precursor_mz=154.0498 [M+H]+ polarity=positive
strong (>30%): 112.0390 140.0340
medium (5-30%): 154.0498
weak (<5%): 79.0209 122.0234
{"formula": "C7H7NO3", "fragments": "140.0340 C6H6NO3+; 122.0234 C6H4NO2+; 112.0390 C5H6NO2+", "neutral_losses": "CH4O (methanol) to 122.0234", "groups": "ester, methoxy, pyridine", "smiles": "COC(=O)c1ccc(O)cn1", "instrument": "Orbitrap ID-X", "collision_energy": "NCE 20%"}
